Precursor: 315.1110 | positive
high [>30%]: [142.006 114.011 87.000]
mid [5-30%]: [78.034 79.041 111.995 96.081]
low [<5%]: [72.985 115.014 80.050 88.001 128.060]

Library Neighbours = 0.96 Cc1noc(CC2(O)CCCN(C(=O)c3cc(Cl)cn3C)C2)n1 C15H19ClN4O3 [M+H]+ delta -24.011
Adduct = [M+H]+
Formula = C14H19ClN2O4
Precursor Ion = C14H20ClN2O4+
Smiles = COCC1(C(=O)O)CCCN(C(=O)c2cc(Cl)cn2C)C1
Instrument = Bruker timsTOF Pro 2
Collision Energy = 60 eV
Ccs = 168.9
